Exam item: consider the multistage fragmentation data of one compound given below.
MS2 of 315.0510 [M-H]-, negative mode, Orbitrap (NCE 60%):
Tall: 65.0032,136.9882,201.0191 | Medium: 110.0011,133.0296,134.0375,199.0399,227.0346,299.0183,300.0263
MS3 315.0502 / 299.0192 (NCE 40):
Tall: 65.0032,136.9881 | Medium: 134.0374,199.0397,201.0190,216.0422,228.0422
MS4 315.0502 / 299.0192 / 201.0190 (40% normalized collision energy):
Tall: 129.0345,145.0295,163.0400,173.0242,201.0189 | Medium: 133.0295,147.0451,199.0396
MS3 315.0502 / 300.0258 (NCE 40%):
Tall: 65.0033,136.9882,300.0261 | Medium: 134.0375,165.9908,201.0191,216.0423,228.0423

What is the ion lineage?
C16H11O7-, minus CH4 gives C15H7O7-
C16H11O7-, minus CH3 gives C15H8O7-
1. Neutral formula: C16H12O7
2. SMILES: COc1c(O)cc2oc(-c3ccc(O)c(O)c3)cc(=O)c2c1O
3. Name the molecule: 6-Methoxyluteolin
